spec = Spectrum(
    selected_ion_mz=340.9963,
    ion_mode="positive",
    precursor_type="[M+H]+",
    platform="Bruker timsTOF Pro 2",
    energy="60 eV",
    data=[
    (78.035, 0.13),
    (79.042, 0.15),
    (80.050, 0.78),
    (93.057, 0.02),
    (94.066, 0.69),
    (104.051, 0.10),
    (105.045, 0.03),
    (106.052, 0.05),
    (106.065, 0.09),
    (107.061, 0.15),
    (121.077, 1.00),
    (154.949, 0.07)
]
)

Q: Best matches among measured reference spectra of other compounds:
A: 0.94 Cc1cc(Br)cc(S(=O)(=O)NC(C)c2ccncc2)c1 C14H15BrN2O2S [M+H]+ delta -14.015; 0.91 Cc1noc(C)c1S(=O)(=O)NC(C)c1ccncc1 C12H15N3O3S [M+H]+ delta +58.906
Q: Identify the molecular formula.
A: C13H13BrN2O2S
Q: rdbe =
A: 8
Q: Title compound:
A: 3-bromo-N-[1-(pyridin-4-yl)ethyl]benzene-1-sulfonamide
Q: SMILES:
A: CC(NS(=O)(=O)c1cccc(Br)c1)c1ccncc1
